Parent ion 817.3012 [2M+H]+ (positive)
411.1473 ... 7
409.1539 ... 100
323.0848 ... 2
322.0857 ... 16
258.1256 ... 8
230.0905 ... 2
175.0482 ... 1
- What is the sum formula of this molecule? C18H24N4O5S
- Give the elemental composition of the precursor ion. C36H49N8O10S2+
- Any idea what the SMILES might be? CCc1noc2ncc(C(=O)N3CCCC(S(=O)(=O)N4CCOCC4)C3)cc12
- Instrument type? Bruker timsTOF Pro 2
- Collision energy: 40 eV
- CCS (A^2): 268.5
